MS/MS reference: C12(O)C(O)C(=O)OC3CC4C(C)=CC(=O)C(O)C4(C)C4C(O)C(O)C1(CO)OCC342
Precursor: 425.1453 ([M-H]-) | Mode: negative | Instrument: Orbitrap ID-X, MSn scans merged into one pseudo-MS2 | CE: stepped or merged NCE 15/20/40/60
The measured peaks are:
71.013:9 [C3H3O2-]
107.050:7 [C7H7O-]
125.060:6 [C7H9O2-]
135.044:6 [C8H7O2-]
137.060:27 [C8H9O2-]
149.060:6 [C9H9O2-]
171.081:6
211.112:6
239.107:7
253.123:9
269.118:5
275.128:7 [C16H19O4-]
285.113:8 [C17H17O4-]
287.129:21 [C17H19O4-]
315.123:11 [C18H19O5-]
331.119:7 [C18H19O6-]
359.113:17 [C19H19O7-]
377.124:38 [C19H21O8-]
389.124:22 [C20H21O8-]
407.135:100 [C20H23O9-]
